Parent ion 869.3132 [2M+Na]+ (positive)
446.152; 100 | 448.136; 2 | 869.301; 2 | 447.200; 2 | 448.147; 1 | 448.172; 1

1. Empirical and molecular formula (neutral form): C23H25N3O3S
2. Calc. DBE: 13
3. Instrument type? Bruker timsTOF Pro 2
4. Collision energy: 20 eV
5. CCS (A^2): 286.1
